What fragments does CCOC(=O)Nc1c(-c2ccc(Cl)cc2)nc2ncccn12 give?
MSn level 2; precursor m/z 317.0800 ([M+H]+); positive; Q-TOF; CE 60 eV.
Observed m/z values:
m/z: 79.030 81.045 106.041 138.011 150.011 181.064 182.072 183.079 207.067 208.075 210.090 216.033 218.048 236.070 243.043 271.039
Intensity: 100 8 25 7 5 6 8 5 10 14 5 92 74 7 5 27
CCS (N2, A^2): 172.6
